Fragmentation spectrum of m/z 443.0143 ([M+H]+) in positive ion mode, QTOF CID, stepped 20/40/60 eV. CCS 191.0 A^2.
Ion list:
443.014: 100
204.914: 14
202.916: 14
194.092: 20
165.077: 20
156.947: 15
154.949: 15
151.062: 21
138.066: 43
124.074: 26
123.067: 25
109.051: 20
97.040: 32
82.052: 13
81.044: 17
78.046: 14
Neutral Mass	442.0059
Fragments	154.949 C6H4Br+; 109.051 C4H5N4+; 97.040 C4H5N2O+; 81.044 C4H5N2+; 78.046 C6H6+
Formula	C14H15BrN6O4S
Groups	methoxy; sulfonamide; benzene ring; aryl bromide
Smiles	COc1ccc(Br)cc1S(=O)(=O)Nc1nnn(Cc2noc(C)n2)c1C
